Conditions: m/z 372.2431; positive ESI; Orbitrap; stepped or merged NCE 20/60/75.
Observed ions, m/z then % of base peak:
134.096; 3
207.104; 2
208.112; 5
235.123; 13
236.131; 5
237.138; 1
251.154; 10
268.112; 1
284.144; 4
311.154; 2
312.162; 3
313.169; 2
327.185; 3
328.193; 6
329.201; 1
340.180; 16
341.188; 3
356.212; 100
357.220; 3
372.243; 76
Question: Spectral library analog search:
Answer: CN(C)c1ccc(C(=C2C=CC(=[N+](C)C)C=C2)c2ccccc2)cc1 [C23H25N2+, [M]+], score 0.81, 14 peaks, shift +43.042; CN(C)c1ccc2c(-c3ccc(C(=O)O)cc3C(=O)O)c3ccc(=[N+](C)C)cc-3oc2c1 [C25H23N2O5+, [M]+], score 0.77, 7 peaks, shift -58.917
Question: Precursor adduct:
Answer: [M]+
Question: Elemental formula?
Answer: C25H30N3+
Question: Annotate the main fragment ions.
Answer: 356.212 C24H26N3+; 328.193 C23H24N2+; 251.154 C17H19N2+; 235.123 C16H15N2+; 208.112 C15H14N+
Question: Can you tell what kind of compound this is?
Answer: Benzene and substituted derivatives / Diphenylmethanes
Question: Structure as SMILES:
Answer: CN(C)c1ccc(C(=C2C=CC(=[N+](C)C)C=C2)c2ccc(N(C)C)cc2)cc1
Question: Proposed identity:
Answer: Gentian violet cation
